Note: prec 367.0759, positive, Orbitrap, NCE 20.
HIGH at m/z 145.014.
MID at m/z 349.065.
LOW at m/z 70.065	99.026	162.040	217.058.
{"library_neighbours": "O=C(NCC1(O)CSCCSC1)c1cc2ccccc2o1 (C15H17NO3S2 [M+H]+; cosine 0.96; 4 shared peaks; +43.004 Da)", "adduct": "[M+H]+", "formula": "C14H17F3N2O2S2", "fragments": "349.065 C14H16F3N2OS2+, 162.040 C6H12NS2+, 145.014 C6H9S2+", "neutral_losses": "H2O (water) to 349.065", "name": "1-[(6-Hydroxy-1,4-dithiepan-6-yl)methyl]-3-[4-(trifluoromethyl)phenyl]urea", "smiles": "C1SCCSCC1(O)CNC(=O)Nc1ccc(C(F)(F)F)cc1"}
